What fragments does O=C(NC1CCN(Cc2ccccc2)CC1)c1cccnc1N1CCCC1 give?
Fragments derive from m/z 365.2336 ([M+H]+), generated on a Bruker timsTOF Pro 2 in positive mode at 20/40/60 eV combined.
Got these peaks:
HIGH [over 30%]: m/z 157.077 [C10H9N2+], 175.087 [C10H11N2O+], 365.234 [C22H29N4O+]
MID [5 to 30%]: m/z 91.055 [C7H7+], 130.066 [C9H8N+], 156.069 [C10H8N2+]
LOW [up to 5%]: m/z 128.050 [C9H6N+], 147.056 [C8H7N2O+], 174.128 [C12H16N+]
